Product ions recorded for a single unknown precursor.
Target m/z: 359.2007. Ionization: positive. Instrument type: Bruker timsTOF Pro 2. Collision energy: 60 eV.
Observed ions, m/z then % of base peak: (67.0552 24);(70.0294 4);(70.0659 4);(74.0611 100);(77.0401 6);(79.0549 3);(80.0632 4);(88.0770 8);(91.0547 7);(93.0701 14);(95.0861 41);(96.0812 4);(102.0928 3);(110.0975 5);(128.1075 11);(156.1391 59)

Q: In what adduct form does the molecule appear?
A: [M+H]+
Q: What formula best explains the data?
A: C17H30N2O4S
Q: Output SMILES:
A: O=C(NCCC1CCS(=O)(=O)CC1)N1CCOCC(C2CCC2)C1
Q: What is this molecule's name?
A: 6-cyclobutyl-N-[2-(1,1-dioxo-1lambda6-thian-4-yl)ethyl]-1,4-oxazepane-4-carboxamide
